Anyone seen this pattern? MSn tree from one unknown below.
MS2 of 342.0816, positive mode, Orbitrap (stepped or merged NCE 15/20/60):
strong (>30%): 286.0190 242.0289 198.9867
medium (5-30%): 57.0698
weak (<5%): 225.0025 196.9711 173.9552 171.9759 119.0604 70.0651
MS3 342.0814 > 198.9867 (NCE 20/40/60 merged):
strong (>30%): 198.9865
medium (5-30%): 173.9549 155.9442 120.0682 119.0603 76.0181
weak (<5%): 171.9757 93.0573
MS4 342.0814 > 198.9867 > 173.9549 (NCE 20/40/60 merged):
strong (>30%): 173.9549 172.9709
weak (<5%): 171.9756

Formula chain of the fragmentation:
C14H21BrN3O2+ -(C7H13NO2)-> C7H8BrN2+
Q: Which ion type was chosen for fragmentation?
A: [M+H]+
Q: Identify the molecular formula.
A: C14H20BrN3O2
Q: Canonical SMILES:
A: CC(C)(C)OC(=O)N1CCN(c2ccc(Br)cn2)CC1
